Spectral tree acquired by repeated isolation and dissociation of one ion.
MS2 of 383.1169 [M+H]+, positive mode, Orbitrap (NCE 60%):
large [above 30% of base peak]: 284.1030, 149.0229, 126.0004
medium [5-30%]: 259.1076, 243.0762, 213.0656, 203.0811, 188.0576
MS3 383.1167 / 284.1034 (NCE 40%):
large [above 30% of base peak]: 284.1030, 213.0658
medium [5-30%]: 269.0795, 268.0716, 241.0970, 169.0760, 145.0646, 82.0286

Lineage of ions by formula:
C19H19N4O3S+, minus C4H5NS gives C15H14N3O3+
What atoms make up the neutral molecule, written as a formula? C19H18N4O3S. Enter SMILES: COc1ccccc1-c1ccc(=O)n(C2CN(C(=O)c3scnc3C)C2)n1.
